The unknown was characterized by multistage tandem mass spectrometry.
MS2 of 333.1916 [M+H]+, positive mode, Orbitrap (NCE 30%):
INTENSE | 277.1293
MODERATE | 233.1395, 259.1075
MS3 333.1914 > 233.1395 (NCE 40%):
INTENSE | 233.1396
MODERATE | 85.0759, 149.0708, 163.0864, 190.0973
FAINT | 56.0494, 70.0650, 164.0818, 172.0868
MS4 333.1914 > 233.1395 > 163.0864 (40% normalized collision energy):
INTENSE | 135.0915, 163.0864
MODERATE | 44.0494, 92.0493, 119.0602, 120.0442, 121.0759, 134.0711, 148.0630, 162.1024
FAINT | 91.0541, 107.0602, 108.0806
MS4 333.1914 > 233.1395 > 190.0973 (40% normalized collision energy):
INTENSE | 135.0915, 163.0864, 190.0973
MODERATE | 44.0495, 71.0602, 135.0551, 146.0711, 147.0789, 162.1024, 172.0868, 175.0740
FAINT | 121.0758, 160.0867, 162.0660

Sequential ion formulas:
C17H25N4O3+ -(C5H8O2)-> C12H17N4O+ -(C2H5N)-> C10H12N3O+
FORMULA: C17H24N4O3
SMILES: CC1CC(=O)c2ncnc(N3CCN(C(=O)OC(C)(C)C)CC3)c21
